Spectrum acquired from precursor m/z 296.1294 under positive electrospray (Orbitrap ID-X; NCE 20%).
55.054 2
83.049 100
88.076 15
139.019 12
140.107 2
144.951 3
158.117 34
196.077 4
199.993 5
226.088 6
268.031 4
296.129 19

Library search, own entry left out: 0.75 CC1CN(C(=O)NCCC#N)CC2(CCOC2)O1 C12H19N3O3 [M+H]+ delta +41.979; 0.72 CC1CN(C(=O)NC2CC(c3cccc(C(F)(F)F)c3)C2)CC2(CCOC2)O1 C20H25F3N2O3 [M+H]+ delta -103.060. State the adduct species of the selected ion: [M+H]+. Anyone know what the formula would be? C15H18FNO4. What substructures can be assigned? amide, phenol, benzene ring, morpholine, aryl fluoride. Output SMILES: CC1CN(C(=O)c2c(O)cccc2F)CC2(CCOC2)O1.
